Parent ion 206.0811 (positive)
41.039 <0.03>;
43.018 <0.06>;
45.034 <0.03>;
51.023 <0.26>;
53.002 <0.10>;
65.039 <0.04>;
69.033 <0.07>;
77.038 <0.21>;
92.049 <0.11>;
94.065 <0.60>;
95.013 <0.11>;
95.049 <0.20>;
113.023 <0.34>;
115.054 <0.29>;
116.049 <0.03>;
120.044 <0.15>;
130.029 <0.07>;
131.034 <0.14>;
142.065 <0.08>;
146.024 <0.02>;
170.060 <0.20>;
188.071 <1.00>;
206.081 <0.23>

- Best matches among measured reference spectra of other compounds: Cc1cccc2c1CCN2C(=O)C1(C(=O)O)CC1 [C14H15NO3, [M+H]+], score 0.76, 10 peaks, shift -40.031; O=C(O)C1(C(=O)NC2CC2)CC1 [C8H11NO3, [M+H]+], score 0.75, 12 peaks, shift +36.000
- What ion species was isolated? [M+H]+
- What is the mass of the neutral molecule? 205.0739
- Candidate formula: C11H11NO3
- Which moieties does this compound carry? carboxylic acid, amide, benzene ring
- What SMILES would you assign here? O=C(O)C1(C(=O)Nc2ccccc2)CC1
- MS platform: Orbitrap ID-X, MSn scans merged into one pseudo-MS2
- Collision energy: NCE 15/20/40/60 merged
